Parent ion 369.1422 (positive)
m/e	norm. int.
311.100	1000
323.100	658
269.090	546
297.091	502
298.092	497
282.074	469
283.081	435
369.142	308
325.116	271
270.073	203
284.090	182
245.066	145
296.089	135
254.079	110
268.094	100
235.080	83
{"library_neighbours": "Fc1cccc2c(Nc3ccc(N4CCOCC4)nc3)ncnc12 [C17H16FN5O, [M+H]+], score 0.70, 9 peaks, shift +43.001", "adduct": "[M+H]+", "candidate_formulas": "C20H23ClF2O2 (-1.5 ppm), C17H30Cl2O2S (+1.5 ppm), C21H18F2N2O2 (+3.5 ppm); 51 CHNOPSFCl formulas within 5 ppm", "formula": "C21H18F2N2O2", "fragments": "323.100 C19H13F2N2O+; 311.100 C18H13F2N2O+; 298.092 C17H12F2N2O+; 282.074 C17H10F2NO+; 269.090 C16H11F2N2+", "smiles": "Oc1c(F)cc(-c2cnccc2-c2ccc(N3CCOCC3)cc2)cc1F", "instrument": "Orbitrap ID-X", "collision_energy": "NCE 75"}
